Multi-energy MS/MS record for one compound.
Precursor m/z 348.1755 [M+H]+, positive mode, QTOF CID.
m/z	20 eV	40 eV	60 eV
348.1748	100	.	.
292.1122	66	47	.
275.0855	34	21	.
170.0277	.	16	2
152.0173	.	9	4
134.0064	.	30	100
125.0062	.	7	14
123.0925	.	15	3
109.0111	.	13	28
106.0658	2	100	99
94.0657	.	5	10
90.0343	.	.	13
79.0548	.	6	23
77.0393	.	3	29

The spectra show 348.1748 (C18H26N3O2S+) as the strongest signal at low energy, with 134.0064 (C7H4NS+) taking its place at high energy.
Formula: C18H25N3O2S
Smiles: Cc1cccnc1CNCc1ccccc1S(=O)(=O)NC(C)(C)C
